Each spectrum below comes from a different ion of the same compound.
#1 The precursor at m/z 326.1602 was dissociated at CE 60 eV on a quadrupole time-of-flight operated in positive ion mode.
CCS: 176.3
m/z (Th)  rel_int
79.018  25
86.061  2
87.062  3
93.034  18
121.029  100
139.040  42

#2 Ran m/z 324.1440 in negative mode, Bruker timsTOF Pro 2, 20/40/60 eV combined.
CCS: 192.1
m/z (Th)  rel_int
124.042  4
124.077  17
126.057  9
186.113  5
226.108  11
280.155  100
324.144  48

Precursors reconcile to 325.1529 from 326.1602 as [M+H]+; 325.1513 from 324.1440 as [M-H]-.
1. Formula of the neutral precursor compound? C16H23NO6
2. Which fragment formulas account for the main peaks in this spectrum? from the [M+H]+ precursor, 139.040 C7H7O3+; 121.029 C7H5O2+; 93.034 C6H5O+; 79.018 C5H3O+
3. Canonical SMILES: O1CCCC1COC(C)C(=O)N(C)Cc1cc(C(=O)O)c(C)o1
